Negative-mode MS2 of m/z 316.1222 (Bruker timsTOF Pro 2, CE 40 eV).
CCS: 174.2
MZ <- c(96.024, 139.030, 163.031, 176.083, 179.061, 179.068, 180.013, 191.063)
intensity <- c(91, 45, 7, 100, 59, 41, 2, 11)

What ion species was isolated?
[M-H]-
Neutral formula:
C15H16FN5O2
Fragment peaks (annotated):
191.063 C10H8FN2O-, 176.083 C9H10N3O-, 96.024 C5H3FN-
Known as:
5-fluoro-N-[(2R,3R)-2-(1-methyl-1H-pyrazol-5-yl)-6-oxopiperidin-3-yl]pyridine-2-carboxamide
Top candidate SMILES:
c1(F)ccc(C(=O)NC2CCC(=O)NC2c2ccnn2C)nc1
